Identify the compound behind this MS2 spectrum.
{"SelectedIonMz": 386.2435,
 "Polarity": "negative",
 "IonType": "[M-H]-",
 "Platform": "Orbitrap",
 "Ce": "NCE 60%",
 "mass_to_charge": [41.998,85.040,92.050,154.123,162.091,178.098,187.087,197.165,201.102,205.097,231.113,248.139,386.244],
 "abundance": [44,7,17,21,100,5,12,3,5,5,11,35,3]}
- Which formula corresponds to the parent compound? C22H33N3O3
- What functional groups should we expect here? amide; benzene ring
- Give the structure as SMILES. CC(C)C(=O)Nc1ccc(C(=O)NCCNC(=O)CCC2CCCCC2)cc1
